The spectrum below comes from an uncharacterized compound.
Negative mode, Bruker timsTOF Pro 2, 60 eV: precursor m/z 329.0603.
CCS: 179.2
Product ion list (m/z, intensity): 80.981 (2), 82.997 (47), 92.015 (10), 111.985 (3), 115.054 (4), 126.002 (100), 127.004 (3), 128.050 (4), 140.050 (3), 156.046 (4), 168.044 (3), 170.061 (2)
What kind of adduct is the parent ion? [M-H]-. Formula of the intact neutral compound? C16H14N2O4S. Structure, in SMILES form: NC(=O)c1ccc(C(=O)N2Cc3ccccc3CC2C(=O)O)s1.
